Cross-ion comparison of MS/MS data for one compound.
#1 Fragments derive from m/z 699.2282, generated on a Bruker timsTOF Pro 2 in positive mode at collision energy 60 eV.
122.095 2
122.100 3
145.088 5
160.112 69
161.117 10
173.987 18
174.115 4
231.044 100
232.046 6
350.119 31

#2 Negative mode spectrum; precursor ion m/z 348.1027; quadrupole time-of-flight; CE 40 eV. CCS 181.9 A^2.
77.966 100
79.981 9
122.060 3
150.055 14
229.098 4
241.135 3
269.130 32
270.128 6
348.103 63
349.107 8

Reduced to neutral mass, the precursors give 349.1105 from 699.2282 as [2M+H]+, 349.1100 from 348.1027 as [M-H]-.
FORMULA: C16H19N3O4S
FRAGMENTS: from the [M-H]- precursor, 269.130 C16H17N2O2-, 229.098 C13H13N2O2-, 150.055 C8H8NO2-, 79.981 H2NO2S-, 77.966 NO2S-
SMILES: CC1CN(C)c2ccccc2CN1C(=O)c1ccc(S(N)(=O)=O)o1
